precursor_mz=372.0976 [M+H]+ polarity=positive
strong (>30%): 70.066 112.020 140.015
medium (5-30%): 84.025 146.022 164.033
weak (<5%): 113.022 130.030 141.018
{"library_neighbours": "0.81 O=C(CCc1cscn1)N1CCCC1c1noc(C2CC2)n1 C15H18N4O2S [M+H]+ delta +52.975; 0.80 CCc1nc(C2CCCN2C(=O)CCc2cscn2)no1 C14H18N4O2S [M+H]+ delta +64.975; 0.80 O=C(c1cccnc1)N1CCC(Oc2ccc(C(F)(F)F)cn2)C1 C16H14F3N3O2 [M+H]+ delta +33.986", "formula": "C16H13F4N3O3", "fragments": "146.022 C6H3F3N+; 140.015 C6H3FNO2+; 70.066 C4H8N+", "groups": "amide; pyridine; pyrrolidine; trifluoromethyl; aryl fluoride", "smiles": "O=C(c1cc(F)cnc1O)N1CCC(Oc2ccc(C(F)(F)F)cn2)C1", "instrument": "Bruker timsTOF Pro 2", "collision_energy": "60 eV", "ccs": "175.8"}
